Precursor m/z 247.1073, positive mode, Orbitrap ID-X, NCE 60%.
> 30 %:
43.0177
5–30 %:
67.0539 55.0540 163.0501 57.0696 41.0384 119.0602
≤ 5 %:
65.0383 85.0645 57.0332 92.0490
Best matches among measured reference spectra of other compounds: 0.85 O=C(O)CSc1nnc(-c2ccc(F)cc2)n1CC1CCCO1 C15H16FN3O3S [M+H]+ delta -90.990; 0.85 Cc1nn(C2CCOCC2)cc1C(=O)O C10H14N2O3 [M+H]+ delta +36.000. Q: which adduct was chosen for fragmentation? [M+H]+. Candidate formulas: C13H14N2O3 (-1.7 ppm), C8H15ClN6O (+1.8 ppm), C7H15N6O2P (+2.5 ppm), C8H14F4N2O2 (+3.6 ppm); 8 CHNOPSFCl formulas within 5 ppm. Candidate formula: C13H14N2O3. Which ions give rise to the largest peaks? 67.0539 C5H7+, 55.0540 C4H7+, 43.0177 C2H3O+. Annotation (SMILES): O=C(O)c1ccc2c(c1)ncn2CC1CCCO1.
